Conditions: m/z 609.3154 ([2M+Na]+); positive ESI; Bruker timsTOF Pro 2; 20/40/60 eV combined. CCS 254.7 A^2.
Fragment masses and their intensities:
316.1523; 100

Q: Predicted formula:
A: C16H23NO4
Q: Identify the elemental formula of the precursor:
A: C32H46N2NaO8+
